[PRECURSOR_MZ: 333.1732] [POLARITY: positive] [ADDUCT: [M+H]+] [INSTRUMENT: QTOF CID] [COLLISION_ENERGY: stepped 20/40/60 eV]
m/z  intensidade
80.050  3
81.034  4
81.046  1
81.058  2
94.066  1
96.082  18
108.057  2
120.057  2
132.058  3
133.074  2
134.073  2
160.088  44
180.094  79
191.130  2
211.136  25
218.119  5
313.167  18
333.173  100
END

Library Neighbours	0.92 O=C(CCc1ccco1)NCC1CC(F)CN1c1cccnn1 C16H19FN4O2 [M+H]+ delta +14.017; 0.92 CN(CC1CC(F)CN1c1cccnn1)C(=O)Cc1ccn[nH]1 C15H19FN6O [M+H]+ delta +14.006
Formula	C17H21FN4O2
Fragments	313.167 C17H21N4O2+, 211.136 C10H16FN4+, 180.094 C9H11FN3+
Neutral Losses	FH (hydrogen fluoride) to 313.167
Smiles	CN(CC1CC(F)CN1c1cccnn1)C(=O)CCc1ccco1
